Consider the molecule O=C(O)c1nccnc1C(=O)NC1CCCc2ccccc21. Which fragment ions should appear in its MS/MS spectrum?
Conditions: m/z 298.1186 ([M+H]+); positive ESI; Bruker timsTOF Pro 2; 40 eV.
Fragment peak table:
m/z,intensidad (%)
79.0294,3
81.0442,15
91.0544,19
96.0560,5
116.0621,6
124.0509,61
129.0704,7
131.0861,100
146.0970,20
150.0303,2
